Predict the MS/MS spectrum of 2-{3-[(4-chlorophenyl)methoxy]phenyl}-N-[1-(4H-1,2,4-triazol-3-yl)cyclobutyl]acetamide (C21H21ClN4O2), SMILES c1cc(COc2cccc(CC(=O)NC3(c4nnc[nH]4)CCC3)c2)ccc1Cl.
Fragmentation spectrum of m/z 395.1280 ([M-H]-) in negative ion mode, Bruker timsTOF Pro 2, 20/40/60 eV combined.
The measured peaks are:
109.051 8 C4H5N4- / 109.054 13 / 137.083 100 C6H9N4- / 188.058 9 / 305.078 13 / 305.083 10 / 349.056 5 / 395.127 38 C21H20ClN4O2-
Ion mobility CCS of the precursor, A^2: 202.8
